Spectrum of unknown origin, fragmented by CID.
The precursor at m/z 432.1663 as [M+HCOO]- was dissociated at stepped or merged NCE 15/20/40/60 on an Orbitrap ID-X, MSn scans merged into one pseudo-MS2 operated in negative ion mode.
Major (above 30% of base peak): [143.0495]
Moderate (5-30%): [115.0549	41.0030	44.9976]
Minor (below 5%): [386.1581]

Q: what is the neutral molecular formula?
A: C21H25NO6
Q: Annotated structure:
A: CC(=O)NC1C(Oc2cccc3ccccc23)OC2COC(C)(C)OC2C1O
